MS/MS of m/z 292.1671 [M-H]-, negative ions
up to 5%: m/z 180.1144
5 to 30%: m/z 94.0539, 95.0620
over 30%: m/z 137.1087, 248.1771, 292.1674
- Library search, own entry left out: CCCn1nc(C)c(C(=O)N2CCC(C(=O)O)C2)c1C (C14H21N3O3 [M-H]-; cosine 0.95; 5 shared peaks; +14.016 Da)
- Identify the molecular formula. C15H23N3O3
- What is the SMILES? CCCn1nc(C)c(C(=O)N2CCCC(C(=O)O)C2)c1C
- Which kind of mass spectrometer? Bruker timsTOF Pro 2
- Collision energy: stepped 20/40/60 eV
- CCS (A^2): 172.2
